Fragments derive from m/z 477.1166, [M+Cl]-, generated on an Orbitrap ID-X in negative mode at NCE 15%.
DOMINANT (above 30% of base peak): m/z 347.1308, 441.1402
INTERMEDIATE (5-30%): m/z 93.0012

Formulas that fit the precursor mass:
C22H23FN4O3S (-0.7 ppm), C15H29F3O9S (-2.8 ppm), C20H28FN2O4PS (-4.4 ppm); 122 CHNOPSFCl formulas within 5 ppm
Give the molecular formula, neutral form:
C22H23FN4O3S
Parent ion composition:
C22H23ClFN4O3S-
How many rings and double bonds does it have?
13
SMILES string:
CCS(=O)(=O)N1CCCc2cc(NC(=O)c3cc(-c4ccc(F)cc4)nn3C)ccc21
